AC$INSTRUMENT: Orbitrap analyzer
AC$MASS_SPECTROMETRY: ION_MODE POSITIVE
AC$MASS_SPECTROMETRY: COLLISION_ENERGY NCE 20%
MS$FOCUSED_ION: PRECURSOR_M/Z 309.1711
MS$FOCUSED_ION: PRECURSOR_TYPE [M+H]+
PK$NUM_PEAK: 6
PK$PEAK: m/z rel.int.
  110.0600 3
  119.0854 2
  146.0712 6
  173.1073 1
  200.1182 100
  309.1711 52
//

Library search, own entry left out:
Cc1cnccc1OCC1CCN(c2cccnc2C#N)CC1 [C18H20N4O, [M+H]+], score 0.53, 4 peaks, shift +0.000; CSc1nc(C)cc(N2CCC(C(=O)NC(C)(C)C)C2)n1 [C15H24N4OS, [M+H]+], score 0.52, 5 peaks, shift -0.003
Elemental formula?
C18H20N4O
Which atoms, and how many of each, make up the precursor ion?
C18H21N4O+
Fragment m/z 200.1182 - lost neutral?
C6H7NO
Give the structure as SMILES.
Cc1cc(OCC2CCCN(c3cccnc3C#N)C2)ccn1
